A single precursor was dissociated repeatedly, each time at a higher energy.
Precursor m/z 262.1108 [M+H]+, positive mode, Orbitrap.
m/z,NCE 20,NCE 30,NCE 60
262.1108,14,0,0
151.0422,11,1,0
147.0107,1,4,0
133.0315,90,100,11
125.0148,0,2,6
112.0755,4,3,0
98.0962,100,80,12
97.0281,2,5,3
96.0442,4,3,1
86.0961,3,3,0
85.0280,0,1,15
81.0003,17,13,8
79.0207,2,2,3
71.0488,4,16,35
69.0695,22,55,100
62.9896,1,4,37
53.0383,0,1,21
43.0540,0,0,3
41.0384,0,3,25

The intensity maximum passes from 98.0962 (C6H12N+) at low energy to 69.0695 (C5H9+) at high energy.
Fragment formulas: 151.0422 C5H11O3S+, 133.0315 C5H9O2S+, 98.0962 C6H12N+, 85.0280 C4H5O2+, 81.0003 CH5O2S+, 71.0488 C4H7O+, 69.0695 C5H9+, 62.9896 CH3OS+. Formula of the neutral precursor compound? C11H19NO4S. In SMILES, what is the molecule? S(C)(=O)(=O)CC1(C(=O)NC2CCCC2)COC1.
